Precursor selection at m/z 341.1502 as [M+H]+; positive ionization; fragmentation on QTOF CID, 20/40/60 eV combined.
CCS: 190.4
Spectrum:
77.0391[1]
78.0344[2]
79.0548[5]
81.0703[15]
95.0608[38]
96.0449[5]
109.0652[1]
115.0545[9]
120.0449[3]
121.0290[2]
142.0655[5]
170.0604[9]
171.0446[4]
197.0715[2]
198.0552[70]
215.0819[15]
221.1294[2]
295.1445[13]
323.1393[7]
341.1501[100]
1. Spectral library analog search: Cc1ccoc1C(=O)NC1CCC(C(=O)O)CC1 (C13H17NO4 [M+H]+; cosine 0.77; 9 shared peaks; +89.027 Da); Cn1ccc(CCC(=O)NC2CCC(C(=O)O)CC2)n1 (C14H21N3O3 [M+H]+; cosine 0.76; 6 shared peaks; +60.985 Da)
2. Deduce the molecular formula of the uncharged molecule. C19H20N2O4
3. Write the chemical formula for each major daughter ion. 323.1393 C19H19N2O3+, 295.1445 C18H19N2O2+, 215.0819 C12H11N2O2+, 198.0552 C12H8NO2+, 170.0604 C11H8NO+, 142.0655 C10H8N+, 81.0703 C6H9+, 79.0548 C6H7+
4. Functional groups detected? carboxylic acid; amide; benzene ring; pyridine
5. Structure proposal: n1cccc(Oc2ccccc2C(=O)NC2CCC(C(=O)O)CC2)c1
